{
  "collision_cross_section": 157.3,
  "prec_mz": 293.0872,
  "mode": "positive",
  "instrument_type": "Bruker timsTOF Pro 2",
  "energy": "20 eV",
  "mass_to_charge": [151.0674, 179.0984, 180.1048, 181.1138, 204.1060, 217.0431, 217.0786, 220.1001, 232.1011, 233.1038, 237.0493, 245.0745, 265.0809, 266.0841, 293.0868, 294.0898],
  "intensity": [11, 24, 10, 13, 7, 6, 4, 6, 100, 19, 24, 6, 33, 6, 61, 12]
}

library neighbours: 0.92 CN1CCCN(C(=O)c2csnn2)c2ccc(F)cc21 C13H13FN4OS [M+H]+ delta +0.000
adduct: [M+H]+
candidate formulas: C13H13FN4OS (+1.8 ppm), C17H18Cl2 (+4.7 ppm), C13H16N4S2 (-5.9 ppm), C9H19ClF2N2O2S (-8.4 ppm), C10H17N2O6P (-8.6 ppm); 46 CHNOPSFCl formulas within 10 ppm
formula: C13H13FN4OS
precursor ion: C13H14FN4OS+
smiles: CN1CCCN(C(=O)c2csnn2)c2cc(F)ccc21
name: 7-fluoro-1-methyl-5-(1,2,3-thiadiazole-4-carbonyl)-2,3,4,5-tetrahydro-1H-1,5-benzodiazepine
